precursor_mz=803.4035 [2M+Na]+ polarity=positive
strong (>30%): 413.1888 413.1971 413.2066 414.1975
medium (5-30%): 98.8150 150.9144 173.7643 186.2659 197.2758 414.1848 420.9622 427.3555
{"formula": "C23H26N4O2", "instrument": "Bruker timsTOF Pro 2", "collision_energy": "40 eV"}
